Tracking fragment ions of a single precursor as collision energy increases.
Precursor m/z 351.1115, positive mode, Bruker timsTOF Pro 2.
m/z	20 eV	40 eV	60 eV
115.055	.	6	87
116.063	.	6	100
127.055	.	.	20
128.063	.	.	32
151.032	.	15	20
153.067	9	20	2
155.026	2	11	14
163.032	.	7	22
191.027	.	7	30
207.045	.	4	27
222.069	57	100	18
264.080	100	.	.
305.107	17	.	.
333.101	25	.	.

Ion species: [M+H]+. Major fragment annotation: 333.101 C17H18ClN2O3+; 305.107 C16H18ClN2O2+; 222.069 C12H13ClNO+; 191.027 C11H8ClO+; 163.032 C10H8Cl+; 155.026 C8H8ClO+; 153.067 C7H9N2O2+; 151.032 C9H8Cl+. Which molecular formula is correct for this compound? C17H19ClN2O4. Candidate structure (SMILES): Cc1noc(C)c1N(C)C(=O)CC(C)(C(=O)O)c1ccc(Cl)cc1. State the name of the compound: 2-(4-chlorophenyl)-3-[(3,5-dimethyl-1,2-oxazol-4-yl)(methyl)carbamoyl]-2-methylpropanoic acid.
